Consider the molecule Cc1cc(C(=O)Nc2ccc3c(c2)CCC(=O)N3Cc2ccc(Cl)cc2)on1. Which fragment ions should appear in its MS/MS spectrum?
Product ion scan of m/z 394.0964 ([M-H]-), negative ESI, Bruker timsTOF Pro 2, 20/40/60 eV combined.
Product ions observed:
| m/z | intensidad % | asignación |
| ---: | ---: | ---: |
| 155.0616 | 7 | C10H7N2- |
| 156.0692 | 9 | C10H8N2- |
| 183.0570 | 2 | C11H7N2O- |
| 184.0649 | 66 |  |
| 185.0356 | 3 | C10H5N2O2- |
| 187.0515 | 15 | C10H7N2O2- |
| 269.0804 | 4 | C14H11N3O3- |
| 309.0805 | 69 |  |
| 311.0612 | 17 | C17H12ClN2O2- |
| 394.0972 | 100 | C21H17ClN3O3- |
CCS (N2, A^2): 205.7
